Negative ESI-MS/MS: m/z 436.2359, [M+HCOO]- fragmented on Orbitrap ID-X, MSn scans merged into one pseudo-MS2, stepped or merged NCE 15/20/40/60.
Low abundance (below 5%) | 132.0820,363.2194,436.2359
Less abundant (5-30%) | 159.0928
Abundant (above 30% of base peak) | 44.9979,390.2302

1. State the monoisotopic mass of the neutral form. 391.2372
2. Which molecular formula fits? C23H29N5O
3. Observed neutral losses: CH2O2 (formic acid from the adduct) to 390.2302
4. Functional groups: nitrile; urea; benzene ring; pyrazole
5. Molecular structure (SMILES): CC(C)(C#N)c1ccc(NC(=O)NC2CCCc3cn(C4CCCC4)nc32)cc1
